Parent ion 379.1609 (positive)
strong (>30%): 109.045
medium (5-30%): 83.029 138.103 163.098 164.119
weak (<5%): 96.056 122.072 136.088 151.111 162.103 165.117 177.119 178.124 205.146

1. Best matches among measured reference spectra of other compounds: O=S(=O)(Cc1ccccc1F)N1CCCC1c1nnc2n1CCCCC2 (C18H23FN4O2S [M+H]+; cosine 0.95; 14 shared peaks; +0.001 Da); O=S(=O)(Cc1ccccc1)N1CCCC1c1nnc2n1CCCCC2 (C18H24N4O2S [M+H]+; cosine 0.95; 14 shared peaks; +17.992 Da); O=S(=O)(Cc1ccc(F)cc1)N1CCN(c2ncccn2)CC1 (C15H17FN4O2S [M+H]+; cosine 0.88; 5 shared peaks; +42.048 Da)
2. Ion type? [M+H]+
3. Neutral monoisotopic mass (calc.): 378.1526
4. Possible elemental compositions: C18H23FN4O2S (+2.8 ppm), C13H23F5N4OS (+6.2 ppm), C16H31N2O2PS2 (-7.5 ppm); 108 CHNOPSFCl formulas within 10 ppm
5. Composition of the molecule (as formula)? C18H23FN4O2S
6. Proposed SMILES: c1(C2CCCN2S(=O)(=O)Cc2ccc(F)cc2)nnc2n1CCCCC2
7. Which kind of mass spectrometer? Bruker timsTOF Pro 2
8. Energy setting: 60 eV
9. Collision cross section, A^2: 180.5
